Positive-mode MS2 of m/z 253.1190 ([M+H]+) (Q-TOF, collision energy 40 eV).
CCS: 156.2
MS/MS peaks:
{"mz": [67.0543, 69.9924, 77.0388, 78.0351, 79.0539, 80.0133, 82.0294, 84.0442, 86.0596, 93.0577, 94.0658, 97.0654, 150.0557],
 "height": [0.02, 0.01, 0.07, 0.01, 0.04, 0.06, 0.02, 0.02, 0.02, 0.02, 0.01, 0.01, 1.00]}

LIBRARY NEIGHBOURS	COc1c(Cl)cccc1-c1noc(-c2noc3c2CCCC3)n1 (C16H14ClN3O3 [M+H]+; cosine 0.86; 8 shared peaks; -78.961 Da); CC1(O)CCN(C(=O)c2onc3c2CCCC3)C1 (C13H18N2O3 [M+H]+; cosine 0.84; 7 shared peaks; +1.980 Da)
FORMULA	C12H16N2O4
SMILES	O=C(O)CCCNC(=O)c1noc2c1CCCC2
